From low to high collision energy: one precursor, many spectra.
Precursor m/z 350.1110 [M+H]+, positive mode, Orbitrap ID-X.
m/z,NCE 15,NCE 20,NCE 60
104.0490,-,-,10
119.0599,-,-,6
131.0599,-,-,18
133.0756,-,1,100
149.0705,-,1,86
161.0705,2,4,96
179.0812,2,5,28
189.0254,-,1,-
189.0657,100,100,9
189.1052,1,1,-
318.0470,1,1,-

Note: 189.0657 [C10H9N2O2+] is the top peak at low CE, replaced by 133.0756 [C8H9N2+] once the energy is high.
1. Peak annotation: 189.0657 C10H9N2O2+, 179.0812 C9H11N2O2+, 161.0705 C9H9N2O+, 149.0705 C8H9N2O+, 133.0756 C8H9N2+, 131.0599 C8H7N2+, 104.0490 C7H6N+
2. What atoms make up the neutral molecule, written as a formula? C17H14F3N3O2
3. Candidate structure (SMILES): Cc1cc(C)n(CC(=O)Nc2ccccc2C(F)(F)F)c(=O)c1C#N
